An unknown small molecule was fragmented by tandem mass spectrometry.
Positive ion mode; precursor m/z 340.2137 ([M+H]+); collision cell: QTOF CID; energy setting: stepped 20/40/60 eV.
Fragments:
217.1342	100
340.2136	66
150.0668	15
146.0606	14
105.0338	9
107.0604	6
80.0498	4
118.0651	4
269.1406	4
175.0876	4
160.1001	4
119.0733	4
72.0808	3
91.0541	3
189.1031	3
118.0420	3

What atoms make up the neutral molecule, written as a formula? C19H25N5O. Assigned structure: CCN1CCN(c2ccc(C(=O)N3CCc4[nH]ncc4C3)cc2)CC1.
